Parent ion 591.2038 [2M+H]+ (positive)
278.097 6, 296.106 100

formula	C15H18ClNO3
precursor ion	C30H37Cl2N2O6+
fragments	296.106 C15H19ClNO3+
instrument	Bruker timsTOF Pro 2
collision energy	20 eV
ccs	227.8
